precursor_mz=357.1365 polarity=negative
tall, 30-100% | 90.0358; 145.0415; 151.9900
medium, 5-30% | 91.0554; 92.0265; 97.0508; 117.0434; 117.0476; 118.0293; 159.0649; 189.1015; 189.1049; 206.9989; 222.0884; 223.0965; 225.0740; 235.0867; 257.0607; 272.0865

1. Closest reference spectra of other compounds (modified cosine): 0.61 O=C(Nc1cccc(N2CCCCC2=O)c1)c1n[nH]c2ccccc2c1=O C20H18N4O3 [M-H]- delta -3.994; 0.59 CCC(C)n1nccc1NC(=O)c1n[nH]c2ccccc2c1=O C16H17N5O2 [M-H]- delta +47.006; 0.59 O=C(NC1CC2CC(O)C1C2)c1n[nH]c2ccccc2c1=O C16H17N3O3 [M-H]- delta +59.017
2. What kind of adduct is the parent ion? [M-H]-
3. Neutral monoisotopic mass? 358.1448
4. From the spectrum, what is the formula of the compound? C20H23ClN2O2
5. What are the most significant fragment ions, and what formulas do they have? 189.1015 C11H13N2O-; 151.9900 C7H3ClNO-; 118.0293 C7H4NO-; 91.0554 C7H7-; 90.0358 C6H4N-
6. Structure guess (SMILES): CCN(CC)C(=O)c1ccc(NC(=O)c2cccc(C)c2C)cc1Cl
7. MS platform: Bruker timsTOF Pro 2
8. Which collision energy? 60 eV
9. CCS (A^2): 195.8
